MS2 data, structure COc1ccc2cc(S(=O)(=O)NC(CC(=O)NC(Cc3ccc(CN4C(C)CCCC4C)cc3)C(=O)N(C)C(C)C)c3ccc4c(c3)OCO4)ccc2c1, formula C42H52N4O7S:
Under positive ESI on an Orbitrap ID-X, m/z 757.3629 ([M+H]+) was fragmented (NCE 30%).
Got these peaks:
major at m/z 216.1388 [C14H18NO+].
moderate at m/z 72.0806 [C4H10N+] 74.0962 [C4H12N+] 175.0392 [C10H7O3+].
minor at m/z 112.1120 [C7H14N+] 149.0596 [C9H9O2+] 231.1501 [C14H19N2O+] 242.1549 [C16H20NO+] 259.1449 [C15H19N2O2+] 306.1136 348.1603 372.2663.
